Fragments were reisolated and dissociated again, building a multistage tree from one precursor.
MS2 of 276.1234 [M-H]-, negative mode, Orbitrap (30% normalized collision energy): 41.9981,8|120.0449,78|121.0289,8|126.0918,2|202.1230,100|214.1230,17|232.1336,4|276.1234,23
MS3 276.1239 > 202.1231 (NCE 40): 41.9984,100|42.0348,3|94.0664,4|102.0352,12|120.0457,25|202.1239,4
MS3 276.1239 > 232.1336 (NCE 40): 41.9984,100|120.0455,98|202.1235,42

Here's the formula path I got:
C15H18NO4- -(C2H2O3)-> C13H16NO-
C15H18NO4- -(CO2)-> C14H18NO2-
Q: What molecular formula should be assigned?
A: C15H19NO4
Q: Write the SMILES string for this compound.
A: O=C(O)c1ccc(C(=O)N2CCCC2CCCO)cc1
